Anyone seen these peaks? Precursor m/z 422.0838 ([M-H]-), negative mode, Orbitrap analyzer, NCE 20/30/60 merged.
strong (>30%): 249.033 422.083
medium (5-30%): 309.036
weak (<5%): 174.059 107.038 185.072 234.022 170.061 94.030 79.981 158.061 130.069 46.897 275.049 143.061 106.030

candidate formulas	C18H24ClF2NO2S2 (+1.4 ppm), C18H21N3O5S2 (-2.8 ppm), C29H13NO3 (+3.6 ppm); 113 CHNOPSFCl formulas within 5 ppm
formula	C18H21N3O5S2
class	Organooxygen compounds / Ethers
smiles	CC1(C)SCCN(S(=O)(=O)c2ccc(Oc3ccncc3)cc2)C1C(=O)NO
name	Prinomastat
